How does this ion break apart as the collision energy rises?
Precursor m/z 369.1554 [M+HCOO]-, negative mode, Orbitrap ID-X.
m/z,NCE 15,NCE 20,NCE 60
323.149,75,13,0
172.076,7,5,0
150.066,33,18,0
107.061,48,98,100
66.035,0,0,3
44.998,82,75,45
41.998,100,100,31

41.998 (CNO-) dominates at low energy and 107.061 (C6H7N2-) at high energy.
{"fragments": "323.149 C18H19N4O2-, 150.066 C7H8N3O-, 107.061 C6H7N2-, 41.998 CNO-", "formula": "C18H20N4O2", "smiles": "Cc1ccc(N2CC(NC(=O)Nc3cccc(C)n3)CC2=O)cc1"}
